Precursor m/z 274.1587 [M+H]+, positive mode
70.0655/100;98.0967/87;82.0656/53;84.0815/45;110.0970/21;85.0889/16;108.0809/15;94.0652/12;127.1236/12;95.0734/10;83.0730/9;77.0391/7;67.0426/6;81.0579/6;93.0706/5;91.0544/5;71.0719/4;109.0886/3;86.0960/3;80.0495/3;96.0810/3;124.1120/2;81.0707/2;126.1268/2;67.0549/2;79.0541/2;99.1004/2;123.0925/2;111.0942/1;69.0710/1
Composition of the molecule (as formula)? C12H23N3O2S. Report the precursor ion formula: C12H24N3O2S+. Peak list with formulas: 127.1236 C7H15N2+, 110.0970 C7H12N+, 108.0809 C7H10N+, 98.0967 C6H12N+, 85.0889 C5H11N+, 84.0815 C5H10N+, 82.0656 C5H8N+, 70.0655 C4H8N+. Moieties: secondary amine, nitrile, sulfonamide, piperazine. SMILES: CC1(C)CN(S(=O)(=O)CCCC#N)CC(C)(C)N1. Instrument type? Bruker timsTOF Pro 2. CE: 60 eV. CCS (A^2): 160.9.
